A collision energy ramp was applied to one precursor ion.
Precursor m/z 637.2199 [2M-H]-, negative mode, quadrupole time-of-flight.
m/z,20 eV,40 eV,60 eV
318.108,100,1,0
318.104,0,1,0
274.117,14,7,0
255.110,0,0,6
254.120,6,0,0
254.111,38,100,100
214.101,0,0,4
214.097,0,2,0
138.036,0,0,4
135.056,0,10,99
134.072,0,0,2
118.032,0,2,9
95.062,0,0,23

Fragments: 274.117 C12H15F3N3O-; 254.111 C12H14F2N3O-; 135.056 C7H7N2O-
Formula: C13H16F3N3O3
Smiles: n1c(C)cc(C)n1CC(=O)N1CCC(C(=O)O)(C(F)(F)F)C1
